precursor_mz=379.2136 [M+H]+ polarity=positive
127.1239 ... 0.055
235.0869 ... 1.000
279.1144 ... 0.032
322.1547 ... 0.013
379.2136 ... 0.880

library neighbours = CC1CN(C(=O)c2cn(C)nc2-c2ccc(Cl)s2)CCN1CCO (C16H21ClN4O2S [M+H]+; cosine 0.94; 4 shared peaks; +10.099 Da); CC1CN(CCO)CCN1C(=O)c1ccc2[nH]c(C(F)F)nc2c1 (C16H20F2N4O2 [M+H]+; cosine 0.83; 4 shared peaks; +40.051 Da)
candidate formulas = C22H26N4O2 (+2.0 ppm), C20H31N2O3P (-2.4 ppm), C22H31FO2S (+9.1 ppm), C16H31FN4O3S (-10.0 ppm); 52 CHNOPSFCl formulas within 10 ppm
formula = C22H26N4O2
rdbe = 12
groups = amide; alcohol; tertiary amine; benzene ring; piperazine; imidazole
smiles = Cc1cccc(-n2cnc3cc(C(=O)N4CCN(CCO)C(C)C4)ccc32)c1
name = 2-{2-methyl-4-[1-(3-methylphenyl)-1H-1,3-benzodiazole-5-carbonyl]piperazin-1-yl}ethan-1-ol
instrument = Bruker timsTOF Pro 2
collision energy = 20 eV
ccs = 206.9
